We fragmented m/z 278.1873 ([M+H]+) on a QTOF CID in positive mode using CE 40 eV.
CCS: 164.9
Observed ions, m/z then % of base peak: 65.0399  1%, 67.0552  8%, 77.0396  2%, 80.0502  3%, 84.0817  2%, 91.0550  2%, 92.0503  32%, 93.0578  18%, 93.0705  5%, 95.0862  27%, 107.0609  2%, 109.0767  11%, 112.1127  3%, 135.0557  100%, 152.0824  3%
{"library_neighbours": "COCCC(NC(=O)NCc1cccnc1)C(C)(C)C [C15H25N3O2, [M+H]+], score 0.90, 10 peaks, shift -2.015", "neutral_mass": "277.1790", "formula": "C15H23N3O2", "fragments": "135.0557 C7H7N2O+, 109.0767 C6H9N2+, 95.0862 C7H11+, 93.0578 C6H7N+, 92.0503 C6H6N+", "smiles": "O(C)CCC1(CNC(=O)NCc2cccnc2)CCC1"}
